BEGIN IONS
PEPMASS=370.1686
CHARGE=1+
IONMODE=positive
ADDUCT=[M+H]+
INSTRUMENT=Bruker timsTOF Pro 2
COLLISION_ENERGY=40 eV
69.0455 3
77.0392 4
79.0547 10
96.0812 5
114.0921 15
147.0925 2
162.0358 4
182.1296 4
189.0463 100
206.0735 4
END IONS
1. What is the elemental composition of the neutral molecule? C19H20FN5O2
2. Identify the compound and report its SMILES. C(=O)(NC1CC(Cn2cccn2)CC1O)c1c[nH]nc1-c1ccccc1F
3. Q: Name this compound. rac-3-(2-fluorophenyl)-N-[(1R,2R)-2-hydroxy-4-[(1H-pyrazol-1-yl)methyl]cyclopentyl]-1H-pyrazole-4-carboxamide
